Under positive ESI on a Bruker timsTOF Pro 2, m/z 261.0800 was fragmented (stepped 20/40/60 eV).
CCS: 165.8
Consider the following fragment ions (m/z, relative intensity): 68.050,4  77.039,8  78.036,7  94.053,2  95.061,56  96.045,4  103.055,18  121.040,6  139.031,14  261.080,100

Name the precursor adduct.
[M+H]+
Molecular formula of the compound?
C14H13ClN2O
Structure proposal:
CC(C(=O)Nc1cccnc1)c1ccc(Cl)cc1
Which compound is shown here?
2-(4-chlorophenyl)-N-(pyridin-3-yl)propanamide
